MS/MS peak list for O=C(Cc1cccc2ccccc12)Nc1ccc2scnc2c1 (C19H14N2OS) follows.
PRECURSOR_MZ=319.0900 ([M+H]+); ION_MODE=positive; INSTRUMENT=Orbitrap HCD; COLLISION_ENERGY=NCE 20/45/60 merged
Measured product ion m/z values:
m/z	relative abundance
93.0571	2
118.0524	3
124.0214	2
128.0618	5
141.0696	59
143.0852	7
149.0166	5
150.0245	5
151.0322	69
152.0162	3
177.0116	21
180.9841	3
319.0900	100
